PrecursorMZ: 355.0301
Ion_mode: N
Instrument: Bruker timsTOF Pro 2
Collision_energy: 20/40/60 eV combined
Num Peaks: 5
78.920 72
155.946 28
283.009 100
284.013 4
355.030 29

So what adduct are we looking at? [M-H]-. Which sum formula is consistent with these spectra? C14H17BrN2O4. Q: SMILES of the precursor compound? O=C(O)CCN(CC1CCCO1)C(=O)c1ccncc1Br.
